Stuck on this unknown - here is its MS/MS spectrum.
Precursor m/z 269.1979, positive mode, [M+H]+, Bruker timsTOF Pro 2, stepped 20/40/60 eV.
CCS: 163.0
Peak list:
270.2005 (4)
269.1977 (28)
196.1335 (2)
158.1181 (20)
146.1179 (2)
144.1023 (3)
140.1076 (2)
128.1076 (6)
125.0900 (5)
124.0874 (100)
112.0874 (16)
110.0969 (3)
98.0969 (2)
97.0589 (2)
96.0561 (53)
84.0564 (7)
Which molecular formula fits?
C13H24N4O2
Structure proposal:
CCn1nnc(C)c1CN1CCCCC1(CO)CO
